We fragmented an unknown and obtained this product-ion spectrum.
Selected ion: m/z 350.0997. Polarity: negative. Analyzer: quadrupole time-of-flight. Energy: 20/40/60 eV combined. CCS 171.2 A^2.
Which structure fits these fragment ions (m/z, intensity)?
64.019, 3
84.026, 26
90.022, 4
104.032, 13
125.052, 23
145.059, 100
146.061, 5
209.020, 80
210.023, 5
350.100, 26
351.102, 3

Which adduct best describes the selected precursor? [M-H]-. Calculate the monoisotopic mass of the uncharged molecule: 351.1064. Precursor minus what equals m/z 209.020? C7H11NO2. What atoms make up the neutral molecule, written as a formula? C13H19F2N3O4S. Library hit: 1-{[4-(difluoromethyl)-1,3-dimethyl-1H-pyrazol-5-yl]sulfonyl}-3-methylpiperidine-2-carboxylic acid. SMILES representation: C(F)(F)c1c(C)nn(C)c1S(=O)(=O)N1CCCC(C)C1C(=O)O.
